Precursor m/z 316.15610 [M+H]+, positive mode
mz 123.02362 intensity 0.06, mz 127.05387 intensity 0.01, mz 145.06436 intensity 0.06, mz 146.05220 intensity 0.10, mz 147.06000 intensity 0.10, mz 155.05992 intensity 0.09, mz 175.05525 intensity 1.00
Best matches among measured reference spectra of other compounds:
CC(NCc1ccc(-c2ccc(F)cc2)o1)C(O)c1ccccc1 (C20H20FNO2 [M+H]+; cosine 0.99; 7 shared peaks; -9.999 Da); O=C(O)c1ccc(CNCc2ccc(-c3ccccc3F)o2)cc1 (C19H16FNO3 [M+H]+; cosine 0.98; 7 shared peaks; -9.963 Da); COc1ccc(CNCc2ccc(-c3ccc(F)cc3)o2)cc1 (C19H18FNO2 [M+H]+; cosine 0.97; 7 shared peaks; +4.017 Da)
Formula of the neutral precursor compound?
C16H18FN5O
For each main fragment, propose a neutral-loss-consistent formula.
175.05525 C11H8FO+; 147.06000 C10H8F+; 146.05220 C10H7F+; 145.06436 C10H9O+
Structure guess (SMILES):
CCCCn1nnnc1NCc1ccc(-c2ccc(F)cc2)o1
Which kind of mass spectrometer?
Orbitrap ID-X
CE:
merged NCE 15/20/60
